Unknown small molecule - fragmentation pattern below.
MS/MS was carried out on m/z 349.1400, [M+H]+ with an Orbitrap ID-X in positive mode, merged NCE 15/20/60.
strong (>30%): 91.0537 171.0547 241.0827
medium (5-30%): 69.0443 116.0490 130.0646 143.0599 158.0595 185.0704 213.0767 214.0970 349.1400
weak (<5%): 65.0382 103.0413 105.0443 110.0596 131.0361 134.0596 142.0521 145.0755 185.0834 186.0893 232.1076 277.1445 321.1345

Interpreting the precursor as [M+H]+ gives M = 349.1400 - 1.0073, i.e. 348.1327 Da.
Even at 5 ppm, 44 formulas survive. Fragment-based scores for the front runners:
C13H17ClN10 +0.3 ppm, 93%
C18H24N2OS2 -0.8 ppm, 93%
C18H16N6O2 -2.2 ppm, 100%
C10H18ClFN10O -3.0 ppm, 78%
C11H21FN8S2 +3.6 ppm, 80%
Looks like C18H16N6O2 is the answer: fragments fit, -2.2 ppm, RDBE 14.
Can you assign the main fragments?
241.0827 C11H9N6O+, loss of C7H8O
185.0704 C11H9N2O+, loss of C7H8N4O
171.0547 C10H7N2O+, loss of C8H10N4O
143.0599 C9H7N2+, loss of C9H10N4O2
91.0537 C7H7+, loss of C11H10N6O2; benzyl/tropylium
Pieces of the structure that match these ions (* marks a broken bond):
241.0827 *C(=O)C1=C(C)Nc2nnnn2C1c1ccccn1
91.0537 *Cc1ccccc1
Identified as CC1=C(C(=O)OCc2ccccc2)C(c2ccccn2)n2nnnc2N1 (molecular formula C18H16N6O2).
